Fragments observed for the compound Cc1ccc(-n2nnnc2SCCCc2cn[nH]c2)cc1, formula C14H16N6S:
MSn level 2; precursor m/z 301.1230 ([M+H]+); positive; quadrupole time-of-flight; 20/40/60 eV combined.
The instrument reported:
80.050 48, 81.045 197, 81.057 45, 86.006 60, 87.026 39
95.061 205, 106.065 29, 109.076 54, 113.017 417, 114.038 154
131.061 38, 132.068 42, 141.049 999, 165.048 102
Collision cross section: 175.3
